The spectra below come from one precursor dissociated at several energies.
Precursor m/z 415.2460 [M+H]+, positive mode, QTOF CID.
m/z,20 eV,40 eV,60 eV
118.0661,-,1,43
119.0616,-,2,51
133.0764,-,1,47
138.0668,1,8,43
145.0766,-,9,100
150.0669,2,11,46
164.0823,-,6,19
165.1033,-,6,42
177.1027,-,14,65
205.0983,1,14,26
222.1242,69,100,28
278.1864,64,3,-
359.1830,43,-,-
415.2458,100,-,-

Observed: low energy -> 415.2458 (C21H31N6O3+) base peak; high energy -> 145.0766 (C9H9N2+) base peak.
Fragments: 359.1830 C17H23N6O3+; 278.1864 C15H24N3O2+; 222.1242 C11H16N3O2+; 205.0983 C11H13N2O2+; 177.1027 C10H13N2O+; 165.1033 C9H13N2O+; 164.0823 C8H10N3O+; 150.0669 C7H8N3O+
Formula: C21H30N6O3
Smiles: COCCn1cc(C2C(CNC(=O)c3cnnc(C)c3)CC(=O)N2C(C)(C)C)cn1
